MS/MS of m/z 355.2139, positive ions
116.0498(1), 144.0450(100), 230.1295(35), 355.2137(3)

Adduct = [M+H]+
Candidate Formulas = C20H26N4O2 (+3.0 ppm), C16H31FO7 (+3.5 ppm), C10H24F2N10O2 (+4.1 ppm), C14H31FN4O3S (-9.8 ppm); 38 CHNOPSFCl formulas within 10 ppm
Formula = C20H26N4O2
Smiles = O=C(NC1CCCCC1)N1CCN(C(=O)c2ccc3[nH]ccc3c2)CC1
Instrument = Bruker timsTOF Pro 2
Collision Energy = 20 eV
Ccs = 190.9
